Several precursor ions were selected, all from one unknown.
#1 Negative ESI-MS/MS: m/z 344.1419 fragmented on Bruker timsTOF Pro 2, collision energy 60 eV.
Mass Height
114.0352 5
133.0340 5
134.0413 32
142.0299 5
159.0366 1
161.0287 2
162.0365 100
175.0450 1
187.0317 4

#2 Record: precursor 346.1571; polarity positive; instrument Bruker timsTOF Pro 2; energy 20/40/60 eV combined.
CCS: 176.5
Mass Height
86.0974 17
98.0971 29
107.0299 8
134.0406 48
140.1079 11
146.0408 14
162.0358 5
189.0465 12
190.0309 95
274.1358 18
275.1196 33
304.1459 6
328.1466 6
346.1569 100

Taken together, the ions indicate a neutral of 345.1492 from 344.1419 as [M-H]-; 345.1498 from 346.1571 as [M+H]+.
Formula: C18H20FN3O3
Fragments: from the [M+H]+ precursor, 328.1466 C18H19FN3O2+; 190.0309 C10H5FNO2+; 146.0408 C9H5FN+; 140.1079 C8H14NO+; 134.0406 C8H5FN+
Smiles: O=C1CCN(C(=O)c2cc3cc(F)ccc3nc2O)CCCCCN1
